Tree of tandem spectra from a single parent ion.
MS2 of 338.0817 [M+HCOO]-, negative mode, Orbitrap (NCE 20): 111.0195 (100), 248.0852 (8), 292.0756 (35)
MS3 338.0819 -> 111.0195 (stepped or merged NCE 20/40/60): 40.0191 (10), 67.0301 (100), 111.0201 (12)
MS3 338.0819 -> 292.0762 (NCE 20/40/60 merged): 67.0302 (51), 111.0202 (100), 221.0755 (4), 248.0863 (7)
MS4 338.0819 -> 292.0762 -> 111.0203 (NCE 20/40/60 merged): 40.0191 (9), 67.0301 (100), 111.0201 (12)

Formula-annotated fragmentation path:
C14H16N3O5S- -(C10H13NO3S)-> C4H3N2O2-
C14H16N3O5S- -(CH2O2)-> C13H14N3O3S- -(C9H11NOS)-> C4H3N2O2-
1. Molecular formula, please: C13H15N3O3S
2. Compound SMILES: CCc1ccc(C(=O)NCCn2cnc(C(=O)O)c2)s1
